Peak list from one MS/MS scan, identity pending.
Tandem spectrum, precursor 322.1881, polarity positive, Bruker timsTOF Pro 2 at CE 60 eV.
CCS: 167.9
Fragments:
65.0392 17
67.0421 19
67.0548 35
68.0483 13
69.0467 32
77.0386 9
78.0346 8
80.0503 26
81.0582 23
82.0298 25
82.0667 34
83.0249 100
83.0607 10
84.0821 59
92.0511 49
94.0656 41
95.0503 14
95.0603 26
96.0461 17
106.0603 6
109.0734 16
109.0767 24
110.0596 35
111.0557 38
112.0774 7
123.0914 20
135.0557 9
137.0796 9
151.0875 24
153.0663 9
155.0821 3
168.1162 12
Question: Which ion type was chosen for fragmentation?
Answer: [M+H]+
Question: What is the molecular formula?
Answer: C15H23N5O3
Question: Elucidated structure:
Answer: Cc1noc(C2CCN(C(=O)NC3CCC(=O)N(C)C3)CC2)n1
